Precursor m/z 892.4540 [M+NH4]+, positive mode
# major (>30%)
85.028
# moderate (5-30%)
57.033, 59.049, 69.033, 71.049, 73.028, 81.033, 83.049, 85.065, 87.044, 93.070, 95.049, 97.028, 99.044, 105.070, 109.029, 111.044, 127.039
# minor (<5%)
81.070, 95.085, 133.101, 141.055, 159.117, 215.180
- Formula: C42H66O19
- Formula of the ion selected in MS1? C42H70NO19+
- Equivalents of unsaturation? 10
- Annotated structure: COC1C(O)C(OC2CCC3(C)C(CCC45CCC6C7(COC(=O)C7)OC4(O)C6(C)CCC35)C2)OC(C)C1OC1OC(CO)C(OC2OC(CO)C(O)C(O)C2O)C(O)C1O
- Instrument: Orbitrap ID-X
- Collision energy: NCE 60
